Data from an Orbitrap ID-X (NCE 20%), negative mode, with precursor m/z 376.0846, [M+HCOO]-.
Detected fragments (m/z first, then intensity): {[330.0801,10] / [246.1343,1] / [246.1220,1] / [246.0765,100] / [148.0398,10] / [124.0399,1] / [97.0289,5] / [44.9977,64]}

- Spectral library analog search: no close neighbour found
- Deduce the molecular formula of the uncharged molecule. C17H17NO4S
- Structure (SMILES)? Cc1cc(C(=O)NCC(O)(c2ccoc2)c2cccs2)c(C)o1
